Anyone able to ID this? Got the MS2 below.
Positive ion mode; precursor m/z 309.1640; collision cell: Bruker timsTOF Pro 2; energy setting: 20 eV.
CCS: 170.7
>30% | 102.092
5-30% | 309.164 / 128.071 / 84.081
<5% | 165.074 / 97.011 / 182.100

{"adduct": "[M+H]+", "precursor_ion": "C16H25N2O2S+", "formula": "C16H24N2O2S", "rdbe": "6", "groups": "alcohol; urea; thiophene", "smiles": "O=C(NCC1(c2cccs2)CCCC1)N(CCO)C1CC1"}
